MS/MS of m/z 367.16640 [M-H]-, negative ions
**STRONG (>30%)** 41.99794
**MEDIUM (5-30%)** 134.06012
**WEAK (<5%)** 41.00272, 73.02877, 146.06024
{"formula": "C21H24N2O4", "groups": "ester; amide; methoxy; benzene ring", "smiles": "COC(=O)CCNC(=O)C(Cc1ccccc1)NC(=O)c1ccc(C)cc1", "instrument": "Orbitrap ID-X", "collision_energy": "60% (normalized)"}
